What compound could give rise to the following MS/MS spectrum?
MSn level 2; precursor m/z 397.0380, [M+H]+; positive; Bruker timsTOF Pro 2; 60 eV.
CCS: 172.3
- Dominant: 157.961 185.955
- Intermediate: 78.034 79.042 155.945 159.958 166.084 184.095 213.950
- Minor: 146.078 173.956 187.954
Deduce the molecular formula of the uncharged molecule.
C14H16BrF3N2O3
Compound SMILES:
O=C(Cn1cc(Br)ccc1=O)N1CCCC(O)(C(F)(F)F)CC1
